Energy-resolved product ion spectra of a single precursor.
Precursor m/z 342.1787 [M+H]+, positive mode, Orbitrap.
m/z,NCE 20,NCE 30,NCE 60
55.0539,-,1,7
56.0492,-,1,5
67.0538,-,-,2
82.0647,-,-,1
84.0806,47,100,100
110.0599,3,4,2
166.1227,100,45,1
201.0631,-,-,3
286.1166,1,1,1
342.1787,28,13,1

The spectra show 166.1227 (C10H16NO+) as the strongest signal at low energy, with 84.0806 (C5H10N+) taking its place at high energy.
Fragments	166.1227 C10H16NO+; 84.0806 C5H10N+
Formula	C17H22F3N3O
Smiles	C1(CC(=O)N2CCCC(N(C)c3ncccc3C(F)(F)F)C2)CC1
